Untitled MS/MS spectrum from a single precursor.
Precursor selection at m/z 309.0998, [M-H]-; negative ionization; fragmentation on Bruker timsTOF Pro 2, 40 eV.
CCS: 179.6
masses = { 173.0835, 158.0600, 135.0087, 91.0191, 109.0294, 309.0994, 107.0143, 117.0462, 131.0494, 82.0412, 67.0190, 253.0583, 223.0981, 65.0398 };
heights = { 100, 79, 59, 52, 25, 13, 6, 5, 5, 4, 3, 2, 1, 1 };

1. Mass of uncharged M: 310.1066
2. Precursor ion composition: C16H13N4O3-
3. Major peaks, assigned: 173.0835 C9H9N4-; 135.0087 C7H3O3-; 109.0294 C6H5O2-; 107.0143 C6H3O2-; 91.0191 C6H3O-; 82.0412 C3H4N3-
4. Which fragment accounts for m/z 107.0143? C6H3O2-
5. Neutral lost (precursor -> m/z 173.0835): C7H4O3
6. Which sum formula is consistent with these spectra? C16H14N4O3
7. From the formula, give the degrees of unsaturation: 12
8. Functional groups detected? amide; phenol; benzene ring
9. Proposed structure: Cn1cnc(-c2cccc(NC(=O)c3ccc(O)cc3O)c2)n1
10. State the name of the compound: 2,4-dihydroxy-N-[3-(1-methyl-1H-1,2,4-triazol-3-yl)phenyl]benzamide
